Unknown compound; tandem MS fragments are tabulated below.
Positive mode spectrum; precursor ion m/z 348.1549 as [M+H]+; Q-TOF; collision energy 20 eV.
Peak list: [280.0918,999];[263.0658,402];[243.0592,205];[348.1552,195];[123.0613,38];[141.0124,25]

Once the [M+H]+ adduct is accounted for, M = 348.1549 - 1.0073 = 347.1476 Da.
59 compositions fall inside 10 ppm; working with C18H22FN3OS (+2.5 ppm; RDBE 9).
What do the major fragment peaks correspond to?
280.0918 C13H15FN3OS+, loss of C5H8
263.0658 C13H12FN2OS+, loss of C5H11N
243.0592 C13H11N2OS+, loss of C5H12FN
123.0613 C8H8F+, loss of C10H15N3OS
Best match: NCc1nc(C(=O)N(CCc2ccc(F)cc2)C2CCCC2)cs1 [C18H22FN3OS]
